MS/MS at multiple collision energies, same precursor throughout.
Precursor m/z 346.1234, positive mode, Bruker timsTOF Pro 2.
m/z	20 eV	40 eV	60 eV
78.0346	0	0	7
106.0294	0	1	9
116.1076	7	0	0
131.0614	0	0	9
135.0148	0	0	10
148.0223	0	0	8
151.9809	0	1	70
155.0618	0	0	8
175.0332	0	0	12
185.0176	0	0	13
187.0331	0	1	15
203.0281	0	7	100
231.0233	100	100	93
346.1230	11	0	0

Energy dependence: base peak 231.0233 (C11H7N2O2S+) at low CE -> 203.0281 (C10H7N2OS+) at high CE.
Name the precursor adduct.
[M+H]+
Which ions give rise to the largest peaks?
231.0233 C11H7N2O2S+, 203.0281 C10H7N2OS+, 187.0331 C10H7N2S+, 185.0176 C10H5N2S+, 175.0332 C9H7N2S+, 151.9809 C6H2NO2S+, 135.0148 C7H5NS+
Formula:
C17H19N3O3S
Putative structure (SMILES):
CC1CN(C(=O)c2sccc2NC(=O)c2ccncc2)CC(C)O1
